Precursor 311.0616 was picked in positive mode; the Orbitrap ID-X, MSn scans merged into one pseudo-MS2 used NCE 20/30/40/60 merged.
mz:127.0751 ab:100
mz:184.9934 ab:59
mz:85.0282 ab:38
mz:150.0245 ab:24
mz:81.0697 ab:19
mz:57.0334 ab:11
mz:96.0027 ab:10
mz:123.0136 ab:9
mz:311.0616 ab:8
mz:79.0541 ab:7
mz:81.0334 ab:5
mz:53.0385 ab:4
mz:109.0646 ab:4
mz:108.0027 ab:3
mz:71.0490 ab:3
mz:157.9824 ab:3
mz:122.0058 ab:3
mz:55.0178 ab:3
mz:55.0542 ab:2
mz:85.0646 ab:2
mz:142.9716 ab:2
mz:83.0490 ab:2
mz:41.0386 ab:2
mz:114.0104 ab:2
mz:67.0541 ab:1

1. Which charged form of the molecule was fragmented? [M+H]+
2. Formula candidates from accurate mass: C14H15ClN2O2S (+0.2 ppm), C12H8F6N2O (+0.8 ppm), C9H12F2N4O4S (-1.3 ppm), C10H14O11 (+2.3 ppm); 41 CHNOPSFCl formulas within 5 ppm
3. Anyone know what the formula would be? C14H15ClN2O2S
4. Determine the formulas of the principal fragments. 184.9934 C7H6ClN2S+, 150.0245 C7H6N2S+, 127.0751 C7H11O2+, 85.0282 C4H5O2+, 81.0697 C6H9+, 81.0334 C5H5O+, 79.0541 C6H7+, 57.0334 C3H5O+
5. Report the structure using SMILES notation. O=C(CCC1CCCO1)Nc1nc2ccc(Cl)cc2s1
